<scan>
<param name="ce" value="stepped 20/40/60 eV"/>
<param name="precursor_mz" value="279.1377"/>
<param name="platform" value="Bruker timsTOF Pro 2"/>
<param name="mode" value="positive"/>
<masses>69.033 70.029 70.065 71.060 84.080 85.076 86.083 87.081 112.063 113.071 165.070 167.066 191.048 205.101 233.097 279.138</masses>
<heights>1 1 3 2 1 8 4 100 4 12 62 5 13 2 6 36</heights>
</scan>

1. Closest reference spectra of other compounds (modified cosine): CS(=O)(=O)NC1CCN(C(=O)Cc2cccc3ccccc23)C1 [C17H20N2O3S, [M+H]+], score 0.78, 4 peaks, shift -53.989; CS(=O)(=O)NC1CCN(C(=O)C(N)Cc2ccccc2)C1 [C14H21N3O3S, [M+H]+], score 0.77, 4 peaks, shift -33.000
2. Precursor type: [M+H]+
3. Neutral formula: C11H22N2O4S
4. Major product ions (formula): 191.048 C6H11N2O3S+, 165.070 C5H13N2O2S+, 113.071 C5H9N2O+, 87.081 C5H11O+, 85.076 C4H9N2+
5. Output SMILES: O(CC)C(CC)C(=O)N1CCN(S(C)(=O)=O)CC1
